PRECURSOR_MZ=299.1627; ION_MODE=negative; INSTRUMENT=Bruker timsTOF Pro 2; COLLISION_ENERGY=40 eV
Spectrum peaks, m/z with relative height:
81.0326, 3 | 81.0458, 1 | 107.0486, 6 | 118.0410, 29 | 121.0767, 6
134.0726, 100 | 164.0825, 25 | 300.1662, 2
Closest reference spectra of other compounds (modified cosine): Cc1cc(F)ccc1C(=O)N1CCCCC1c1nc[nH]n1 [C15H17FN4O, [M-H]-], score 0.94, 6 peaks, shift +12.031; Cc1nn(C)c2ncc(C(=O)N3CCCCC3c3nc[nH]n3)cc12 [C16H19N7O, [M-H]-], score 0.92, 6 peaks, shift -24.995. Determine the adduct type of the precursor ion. [M-H]-. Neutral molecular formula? C15H20N6O. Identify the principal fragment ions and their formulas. 164.0825 C8H10N3O-, 134.0726 C7H8N3-, 121.0767 C7H9N2-, 118.0410 C6H4N3-. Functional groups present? amide, pyridine, piperidine. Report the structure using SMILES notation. CN(C)c1ccc(C(=O)N2CCCCC2c2nc[nH]n2)cn1. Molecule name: N,N-dimethyl-5-[2-(1H-1,2,4-triazol-3-yl)piperidine-1-carbonyl]pyridin-2-amine.
